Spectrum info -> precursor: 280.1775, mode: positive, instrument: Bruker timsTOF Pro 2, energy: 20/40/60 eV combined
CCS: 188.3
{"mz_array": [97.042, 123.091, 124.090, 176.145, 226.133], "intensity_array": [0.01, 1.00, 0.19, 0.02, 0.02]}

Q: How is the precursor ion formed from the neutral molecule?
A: [M+H]+
Q: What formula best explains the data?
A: C13H21N5O2
Q: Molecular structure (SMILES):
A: Cc1nn(C)c(C)c1CNC(=O)CN1CCNCC1=O
